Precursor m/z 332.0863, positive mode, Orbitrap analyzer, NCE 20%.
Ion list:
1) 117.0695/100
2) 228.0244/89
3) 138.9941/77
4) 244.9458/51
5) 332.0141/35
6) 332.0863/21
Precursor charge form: [M+H]+
Composition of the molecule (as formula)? C18H18ClNOS
SMILES: O=C(c1ccccc1Cl)N1CCSC(c2ccccc2)CC1
